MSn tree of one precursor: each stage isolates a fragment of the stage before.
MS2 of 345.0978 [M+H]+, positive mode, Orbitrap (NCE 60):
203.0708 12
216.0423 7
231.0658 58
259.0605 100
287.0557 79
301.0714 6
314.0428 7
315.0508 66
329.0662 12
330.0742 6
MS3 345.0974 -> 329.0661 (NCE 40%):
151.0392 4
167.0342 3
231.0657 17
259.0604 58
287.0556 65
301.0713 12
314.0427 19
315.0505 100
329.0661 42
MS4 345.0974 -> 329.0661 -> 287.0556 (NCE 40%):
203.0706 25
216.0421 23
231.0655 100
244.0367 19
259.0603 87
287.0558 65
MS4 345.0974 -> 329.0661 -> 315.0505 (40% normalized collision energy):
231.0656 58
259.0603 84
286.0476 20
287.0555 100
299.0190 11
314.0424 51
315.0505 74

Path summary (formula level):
C18H17O7+ -(CH4)-> C17H13O7+ -(C2H2O)-> C15H11O6+
C18H17O7+ -(CH4)-> C17H13O7+ -(CH2)-> C16H11O7+
FORMULA: C18H16O7
CLASS: Flavonoids / O-methylated flavonoids
NP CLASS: Shikimates and Phenylpropanoids / Flavonoids / Flavonols
NAME: Pachypodol
SMILES: COc1cc(O)c2c(=O)c(OC)c(-c3ccc(O)c(OC)c3)oc2c1
REPORTED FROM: Pogostemon cablin, Physalis coztomatl, Melicope viticina, Melicope semecarpifolia and others
